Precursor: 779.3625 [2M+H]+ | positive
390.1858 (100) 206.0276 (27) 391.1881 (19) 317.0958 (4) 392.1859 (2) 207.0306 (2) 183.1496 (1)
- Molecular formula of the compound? C20H27N3O3S
- Report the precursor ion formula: C40H55N6O6S2+
- Functional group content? amide, lactam, thioether, benzene ring, piperidine
- Identify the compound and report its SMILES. CC(C)N(C)C(=O)C1CCN(C(=O)c2ccc3c(c2)NC(=O)CCS3)CC1
- MS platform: Bruker timsTOF Pro 2
- CE: stepped 20/40/60 eV
- Collision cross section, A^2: 268.6
